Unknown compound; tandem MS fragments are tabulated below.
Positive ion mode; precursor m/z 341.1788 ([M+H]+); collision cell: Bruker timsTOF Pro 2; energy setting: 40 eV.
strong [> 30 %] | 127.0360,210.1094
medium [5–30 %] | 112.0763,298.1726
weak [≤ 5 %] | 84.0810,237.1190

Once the [M+H]+ adduct is accounted for, M = 341.1788 - 1.0073 = 340.1715 Da.
Accurate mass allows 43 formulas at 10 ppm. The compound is C16H22F2N4O2 (+1.3 ppm, 7 rings plus double bonds).
Annotated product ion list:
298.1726 C15H22F2N3O+, loss of isocyanic acid (CHNO)
237.1190 C13H15F2N2+, loss of C3H8N2O2
210.1094 C12H14F2N+, loss of C4H9N3O2
127.0360 C7H5F2+, loss of C9H18N4O2
112.0763 C6H10NO+, loss of C10H13F2N3O
84.0810 C5H10N+, loss of C11H13F2N3O2; tetrahydropyridinium (piperidine type)
Substructures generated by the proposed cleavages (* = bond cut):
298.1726 *NC(C)C(=O)NC1CCCN(Cc2c(F)cccc2F)C1
210.1094 *C1CCCN(Cc2c(F)cccc2F)C1
127.0360 *Cc1c(F)cccc1F
84.0810 *C1CCCN(*)C1
Structure: CC(NC(N)=O)C(=O)NC1CCCN(Cc2c(F)cccc2F)C1 (C16H22F2N4O2).
